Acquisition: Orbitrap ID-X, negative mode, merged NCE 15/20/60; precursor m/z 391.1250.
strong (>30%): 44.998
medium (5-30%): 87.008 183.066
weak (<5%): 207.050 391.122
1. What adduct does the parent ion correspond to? [M+HCOO]-
2. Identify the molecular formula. C15H22O9
3. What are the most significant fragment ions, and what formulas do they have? 183.066 C9H11O4-, 87.008 C3H3O3-, 44.998 CHO2-
4. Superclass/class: Organooxygen compounds / Carbohydrates and carbohydrate conjugates
5. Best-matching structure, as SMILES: c1(O)c(OC)cc(COC2OC(CO)C(O)C(O)C2O)cc1OC
